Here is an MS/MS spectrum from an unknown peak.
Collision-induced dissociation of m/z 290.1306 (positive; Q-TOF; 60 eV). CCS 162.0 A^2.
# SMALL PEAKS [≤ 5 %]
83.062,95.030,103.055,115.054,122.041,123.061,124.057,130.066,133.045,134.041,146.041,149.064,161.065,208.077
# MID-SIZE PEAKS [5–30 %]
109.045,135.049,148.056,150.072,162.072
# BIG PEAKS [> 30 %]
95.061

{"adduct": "[M+H]+", "precursor_ion": "C15H17FN3O2+", "formula": "C15H16FN3O2", "rdbe": "9", "groups": "carboxylic acid, aniline nitrogen, benzene ring, imidazole, aryl fluoride", "smiles": "Cn1ccnc1CN1CC(C(=O)O)Cc2cc(F)ccc21"}
